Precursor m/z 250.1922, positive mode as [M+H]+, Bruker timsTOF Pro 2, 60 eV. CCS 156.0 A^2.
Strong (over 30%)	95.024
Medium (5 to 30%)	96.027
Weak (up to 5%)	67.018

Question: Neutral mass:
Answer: 249.1841
Question: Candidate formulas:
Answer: C11H24FN3O2 (-1.3 ppm), C14H23N3O (+3.3 ppm), C12H28NO2P (-3.4 ppm), C13H28ClNO (-4.1 ppm), C7H20FN9 (+9.4 ppm)
Question: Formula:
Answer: C14H23N3O
Question: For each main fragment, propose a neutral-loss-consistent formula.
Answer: 95.024 C4H3N2O+
Question: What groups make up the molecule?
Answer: amide; pyrazole
Question: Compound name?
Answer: 5-methyl-2-(propan-2-yl)-1-(1H-pyrazole-3-carbonyl)azepane
Question: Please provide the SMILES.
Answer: CC1CCC(C(C)C)N(C(=O)c2cc[nH]n2)CC1
